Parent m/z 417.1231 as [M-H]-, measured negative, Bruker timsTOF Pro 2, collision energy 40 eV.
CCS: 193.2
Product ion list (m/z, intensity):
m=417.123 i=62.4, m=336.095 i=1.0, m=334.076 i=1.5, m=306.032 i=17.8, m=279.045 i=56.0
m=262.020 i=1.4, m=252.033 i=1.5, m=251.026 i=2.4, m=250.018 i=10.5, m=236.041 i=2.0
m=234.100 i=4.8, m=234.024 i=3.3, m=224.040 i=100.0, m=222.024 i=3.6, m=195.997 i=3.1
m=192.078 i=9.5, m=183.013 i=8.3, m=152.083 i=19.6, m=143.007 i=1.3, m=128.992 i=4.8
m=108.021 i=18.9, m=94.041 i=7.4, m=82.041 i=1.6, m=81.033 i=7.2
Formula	C19H20ClFN6O2
Groups	amide; benzene ring; pyrazole; aryl fluoride; aryl chloride
Smiles	O=C(Cn1nc2n(c1=O)CCCCC2)Nc1ccnn1Cc1ccc(Cl)c(F)c1
